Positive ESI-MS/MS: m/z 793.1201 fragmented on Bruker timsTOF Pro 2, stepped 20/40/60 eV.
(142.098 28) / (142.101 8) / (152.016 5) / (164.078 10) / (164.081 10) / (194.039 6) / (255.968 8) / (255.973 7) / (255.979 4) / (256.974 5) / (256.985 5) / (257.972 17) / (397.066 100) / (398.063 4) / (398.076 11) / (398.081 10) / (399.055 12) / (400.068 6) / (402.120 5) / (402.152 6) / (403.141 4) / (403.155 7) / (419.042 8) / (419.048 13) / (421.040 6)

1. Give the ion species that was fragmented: [2M+H]+
2. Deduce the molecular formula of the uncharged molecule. C15H14ClFN6O2S
3. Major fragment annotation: 142.098 C6H12N3O+
4. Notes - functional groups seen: urea; benzene ring; piperazine; aryl fluoride; aryl chloride
5. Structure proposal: C(=O)(Nc1nnc(-c2ccc(Cl)cc2F)s1)N1CCN2C(=O)NCC2C1
6. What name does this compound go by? N-[5-(4-chloro-2-fluorophenyl)-1,3,4-thiadiazol-2-yl]-3-oxo-octahydroimidazo[1,5-a]pyrazine-7-carboxamide
